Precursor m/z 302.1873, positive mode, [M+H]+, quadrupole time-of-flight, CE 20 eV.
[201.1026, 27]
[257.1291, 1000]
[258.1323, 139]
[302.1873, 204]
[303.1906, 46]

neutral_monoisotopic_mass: 301.1790. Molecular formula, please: C17H23N3O2. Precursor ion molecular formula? C17H24N3O2+. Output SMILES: COc1cccc2c(N3CCOC(CN(C)C)C3)nccc12.
